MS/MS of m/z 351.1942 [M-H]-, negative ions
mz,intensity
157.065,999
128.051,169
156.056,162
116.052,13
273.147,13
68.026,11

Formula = C19H24N6O
Fragments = 156.056 C9H6N3-
Smiles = C1(CNC(c2ccccc2)c2nnc[nH]2)CCCOC1c1ccnn1C
Instrument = Bruker timsTOF Pro 2
Collision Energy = 60 eV
Ccs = 185.9
